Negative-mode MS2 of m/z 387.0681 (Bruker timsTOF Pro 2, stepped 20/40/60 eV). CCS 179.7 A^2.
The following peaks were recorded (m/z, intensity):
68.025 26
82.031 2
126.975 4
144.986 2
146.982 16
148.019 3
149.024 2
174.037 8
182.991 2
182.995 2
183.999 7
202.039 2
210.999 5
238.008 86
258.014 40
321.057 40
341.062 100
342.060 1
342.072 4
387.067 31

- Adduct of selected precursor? [M+HCOO]-
- Determine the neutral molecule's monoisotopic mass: 342.0695
- formula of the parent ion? C15H14ClF2N4O4-
- What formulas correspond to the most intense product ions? 341.062 C14H12ClF2N4O2-, 258.014 C11H7ClF2NO2-, 238.008 C11H6ClFNO2-, 146.982 C6H2ClF2-, 126.975 C6HClF-, 68.025 C2H2N3-
- Which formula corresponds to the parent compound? C14H13ClF2N4O2
- double_bond_equivalents: 9
- Which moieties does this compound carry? amide, alcohol, benzene ring, pyrrolidine, aryl fluoride, aryl chloride
- Predicted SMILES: O=C(c1cc(F)c(Cl)cc1F)N1CCC(O)(Cn2ccnn2)C1
